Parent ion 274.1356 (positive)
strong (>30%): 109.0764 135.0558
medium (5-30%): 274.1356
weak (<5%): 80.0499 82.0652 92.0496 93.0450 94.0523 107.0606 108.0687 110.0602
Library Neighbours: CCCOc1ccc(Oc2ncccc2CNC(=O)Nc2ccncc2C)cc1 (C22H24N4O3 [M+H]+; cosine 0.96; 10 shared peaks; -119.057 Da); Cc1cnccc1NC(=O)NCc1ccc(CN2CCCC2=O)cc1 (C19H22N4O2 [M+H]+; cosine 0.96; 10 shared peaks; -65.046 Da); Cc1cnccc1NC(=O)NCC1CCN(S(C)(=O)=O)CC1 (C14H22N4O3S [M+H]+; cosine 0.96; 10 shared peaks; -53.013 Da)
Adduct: [M+H]+
Formula: C15H16FN3O
Fragments: 135.0558 C7H7N2O+; 109.0764 C6H9N2+; 108.0687 C6H8N2+; 92.0496 C6H6N+
Smiles: Cc1cnccc1NC(=O)NCCc1cccc(F)c1
Instrument: Bruker timsTOF Pro 2
Collision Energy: stepped 20/40/60 eV
Ccs: 165.2
